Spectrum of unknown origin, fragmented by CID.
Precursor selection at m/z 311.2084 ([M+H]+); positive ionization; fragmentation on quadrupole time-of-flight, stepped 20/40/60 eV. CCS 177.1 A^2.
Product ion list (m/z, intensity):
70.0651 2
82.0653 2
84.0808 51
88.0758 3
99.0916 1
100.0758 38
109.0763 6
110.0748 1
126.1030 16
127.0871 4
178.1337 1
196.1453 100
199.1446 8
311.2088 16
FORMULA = C15H26N4O3
SMILES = n1c(CNC(C(=O)N2CCOCC2)C(C)C)noc1C(C)C
